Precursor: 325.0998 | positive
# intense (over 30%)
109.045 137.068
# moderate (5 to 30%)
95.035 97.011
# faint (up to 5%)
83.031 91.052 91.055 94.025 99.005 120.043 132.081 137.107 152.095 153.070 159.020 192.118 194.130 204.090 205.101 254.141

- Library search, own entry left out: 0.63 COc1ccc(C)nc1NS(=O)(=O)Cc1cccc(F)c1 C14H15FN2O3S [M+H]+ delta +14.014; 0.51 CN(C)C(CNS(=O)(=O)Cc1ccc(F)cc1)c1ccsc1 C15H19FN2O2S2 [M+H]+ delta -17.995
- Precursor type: [M+Na]+
- Neutral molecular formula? C13H19FN2O3S
- Which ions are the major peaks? 137.068 C5H10N2NaO+; 109.045 C7H6F+; 91.055 C7H7+
- Any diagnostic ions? 109.045 = fluorobenzyl; 91.055 = benzyl/tropylium
- Compound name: N-ethyl-2-[N-ethyl(2-fluorophenyl)methanesulfonamido]acetamide
- Identify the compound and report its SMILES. C(c1ccccc1F)S(=O)(=O)N(CC)CC(=O)NCC
- MS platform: Bruker timsTOF Pro 2
- Which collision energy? 40 eV
- Collision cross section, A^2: 172.1
